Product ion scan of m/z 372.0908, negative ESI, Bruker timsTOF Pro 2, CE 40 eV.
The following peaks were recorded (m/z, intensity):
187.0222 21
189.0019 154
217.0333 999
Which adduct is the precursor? [M-H]-. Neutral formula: C19H19NO5S. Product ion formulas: 217.0333 C12H9O2S-, 189.0019 C10H5O2S-. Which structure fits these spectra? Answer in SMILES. O=C(O)C1CCCN(C(=O)c2ccc(-c3ccc4c(c3)OCCO4)s2)C1. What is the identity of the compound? 1-[5-(2,3-dihydro-1,4-benzodioxin-6-yl)thiophene-2-carbonyl]piperidine-3-carboxylic acid.
